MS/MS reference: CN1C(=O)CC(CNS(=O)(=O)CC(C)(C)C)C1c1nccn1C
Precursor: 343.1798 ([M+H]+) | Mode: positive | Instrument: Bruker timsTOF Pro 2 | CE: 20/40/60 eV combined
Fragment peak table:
343.181 -> I=999 C15H27N4O3S+
312.139 -> I=66 C14H22N3O3S+
192.114 -> I=30 C10H14N3O+
180.114 -> I=87 C9H14N3O+
177.090 -> I=44
161.072 -> I=20 C9H9N2O+
149.072 -> I=109 C8H9N2O+
133.077 -> I=36 C8H9N2+
121.077 -> I=105 C7H9N2+
110.061 -> I=234 C6H8NO+
98.061 -> I=221 C5H8NO+
83.062 -> I=173 C4H7N2+
82.066 -> I=31 C5H8N+
